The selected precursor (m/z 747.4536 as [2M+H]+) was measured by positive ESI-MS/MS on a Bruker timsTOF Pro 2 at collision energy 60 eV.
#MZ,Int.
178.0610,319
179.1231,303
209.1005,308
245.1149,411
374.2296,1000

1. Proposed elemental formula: C18H27N7O2
2. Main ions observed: 374.2296 C18H28N7O2+; 245.1149 C11H13N6O+; 178.0610 C8H8N3O2+
3. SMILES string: c1(C)nnc2n1CC(C(=O)NC)N(C(=O)c1cc(C)n(C(CC)CC)n1)C2
